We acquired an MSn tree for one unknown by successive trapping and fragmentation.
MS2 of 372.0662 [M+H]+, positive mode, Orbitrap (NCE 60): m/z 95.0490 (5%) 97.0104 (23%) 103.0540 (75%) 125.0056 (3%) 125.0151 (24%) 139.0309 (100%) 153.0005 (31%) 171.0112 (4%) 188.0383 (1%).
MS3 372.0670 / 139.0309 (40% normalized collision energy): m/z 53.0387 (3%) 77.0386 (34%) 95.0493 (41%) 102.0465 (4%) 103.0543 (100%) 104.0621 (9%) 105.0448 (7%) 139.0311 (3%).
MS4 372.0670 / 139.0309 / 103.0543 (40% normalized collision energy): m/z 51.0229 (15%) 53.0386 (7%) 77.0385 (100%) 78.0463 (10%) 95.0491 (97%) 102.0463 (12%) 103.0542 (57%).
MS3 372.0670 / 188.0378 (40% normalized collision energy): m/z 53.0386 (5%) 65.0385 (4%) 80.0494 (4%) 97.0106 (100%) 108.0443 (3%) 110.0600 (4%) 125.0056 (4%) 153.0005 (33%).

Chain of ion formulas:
C16H19ClNO5S+, minus C8H11NO5S gives C8H8Cl+, minus ClH gives C8H7+
C16H19ClNO5S+, minus C9H9ClO2 gives C7H10NO3S+
Q: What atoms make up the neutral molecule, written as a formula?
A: C16H18ClNO5S
Q: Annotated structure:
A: O=C(O)C1CCS(=O)(=O)C12CN(C(=O)CCc1ccccc1Cl)C2
